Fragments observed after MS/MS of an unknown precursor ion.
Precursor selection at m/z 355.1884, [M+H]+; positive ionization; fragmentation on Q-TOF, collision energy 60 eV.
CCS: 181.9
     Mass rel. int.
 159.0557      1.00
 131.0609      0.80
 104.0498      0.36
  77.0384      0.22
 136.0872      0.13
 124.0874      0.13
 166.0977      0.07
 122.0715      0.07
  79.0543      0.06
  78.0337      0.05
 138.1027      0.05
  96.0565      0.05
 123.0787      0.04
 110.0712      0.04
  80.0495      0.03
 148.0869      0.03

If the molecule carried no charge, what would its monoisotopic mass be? 354.1804. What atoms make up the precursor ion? C18H23N6O2+. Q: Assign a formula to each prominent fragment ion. 159.0557 C9H7N2O+; 131.0609 C8H7N2+; 104.0498 C7H6N+. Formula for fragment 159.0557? C9H7N2O+. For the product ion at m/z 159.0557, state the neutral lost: C9H16N4O. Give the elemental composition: C18H22N6O2. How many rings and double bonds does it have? 11. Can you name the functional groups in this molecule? amide, pyridine, imidazole. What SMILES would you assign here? Cc1ccn2cc(C(=O)N(C)CC3OCCC3c3nc(C)n[nH]3)nc2c1.
